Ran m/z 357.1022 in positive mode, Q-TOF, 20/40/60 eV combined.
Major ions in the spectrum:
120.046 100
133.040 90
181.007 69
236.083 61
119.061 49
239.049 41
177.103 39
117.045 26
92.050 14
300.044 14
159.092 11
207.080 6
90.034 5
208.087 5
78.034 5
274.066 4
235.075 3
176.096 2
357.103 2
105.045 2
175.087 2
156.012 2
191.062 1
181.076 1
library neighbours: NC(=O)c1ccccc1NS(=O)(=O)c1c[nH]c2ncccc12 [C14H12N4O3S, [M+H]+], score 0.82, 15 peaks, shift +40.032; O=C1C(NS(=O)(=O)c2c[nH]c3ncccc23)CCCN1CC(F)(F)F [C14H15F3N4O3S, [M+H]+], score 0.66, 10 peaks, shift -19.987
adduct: [M+H]+
formula: C17H16N4O3S
fragments: 239.049 C10H11N2O3S+; 181.007 C7H5N2O2S+; 177.103 C10H13N2O+; 133.040 C7H5N2O+; 120.046 C7H6NO+; 119.061 C7H7N2+; 117.045 C7H5N2+; 92.050 C6H6N+
smiles: N(c1ccccc1C(=O)NCC=C)S(=O)(=O)c1c[nH]c2ncccc12
name: N-(prop-2-en-1-yl)-2-{1H-pyrrolo[2,3-b]pyridine-3-sulfonamido}benzamide
